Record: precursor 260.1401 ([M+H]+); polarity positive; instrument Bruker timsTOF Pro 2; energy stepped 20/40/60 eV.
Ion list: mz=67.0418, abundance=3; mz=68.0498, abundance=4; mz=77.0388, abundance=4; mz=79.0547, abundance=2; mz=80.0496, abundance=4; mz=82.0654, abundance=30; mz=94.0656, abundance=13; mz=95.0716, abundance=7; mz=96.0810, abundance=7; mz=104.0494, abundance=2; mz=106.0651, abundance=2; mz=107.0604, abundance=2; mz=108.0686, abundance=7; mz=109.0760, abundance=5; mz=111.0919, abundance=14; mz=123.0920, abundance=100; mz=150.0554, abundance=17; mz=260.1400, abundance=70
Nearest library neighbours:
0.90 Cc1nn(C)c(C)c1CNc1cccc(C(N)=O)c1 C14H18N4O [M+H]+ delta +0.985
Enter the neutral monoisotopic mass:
259.1321
Which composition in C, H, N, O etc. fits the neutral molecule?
C14H17N3O2
rdbe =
8
Annotated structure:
Cc1nn(C)c(C)c1CNc1ccc(C(=O)O)cc1
